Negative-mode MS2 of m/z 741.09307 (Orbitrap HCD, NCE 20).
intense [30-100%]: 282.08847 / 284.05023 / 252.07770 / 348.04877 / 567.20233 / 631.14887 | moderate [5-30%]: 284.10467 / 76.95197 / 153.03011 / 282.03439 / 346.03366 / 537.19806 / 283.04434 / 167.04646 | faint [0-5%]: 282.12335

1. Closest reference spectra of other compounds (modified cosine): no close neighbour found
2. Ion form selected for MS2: [M+HCOO]-
3. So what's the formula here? C30H28N6O6S4
4. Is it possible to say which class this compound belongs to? Indoles and derivatives
5. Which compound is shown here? Chaetocin
6. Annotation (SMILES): CN1C(=O)C23CC4(C56CC78SSC(CO)(C(=O)N7C5Nc5ccccc56)N(C)C8=O)c5ccccc5NC4N2C(=O)C1(CO)SS3
7. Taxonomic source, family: Chaetomiaceae
